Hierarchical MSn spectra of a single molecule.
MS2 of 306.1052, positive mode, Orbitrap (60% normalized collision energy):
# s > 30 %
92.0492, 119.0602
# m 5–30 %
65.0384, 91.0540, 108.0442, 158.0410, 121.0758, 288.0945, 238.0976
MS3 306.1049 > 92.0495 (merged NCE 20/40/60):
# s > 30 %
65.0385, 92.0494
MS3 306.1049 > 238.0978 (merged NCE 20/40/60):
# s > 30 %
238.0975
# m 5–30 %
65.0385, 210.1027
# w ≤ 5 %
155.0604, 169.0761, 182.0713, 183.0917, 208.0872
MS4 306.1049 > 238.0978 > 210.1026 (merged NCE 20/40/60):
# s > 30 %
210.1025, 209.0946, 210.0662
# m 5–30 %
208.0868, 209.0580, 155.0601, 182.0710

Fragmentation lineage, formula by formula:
C15H14F2N3O2+ -(C9H8F2N2O2)-> C6H6N+
C15H14F2N3O2+ -(CH2F2O)-> C14H12N3O+ -(CO)-> C13H12N3+
1. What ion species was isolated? [M+H]+
2. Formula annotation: C15H13F2N3O2
3. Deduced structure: O=C(Nc1ccc(OC(F)F)cc1)c1cc2c(nn1)CCC2
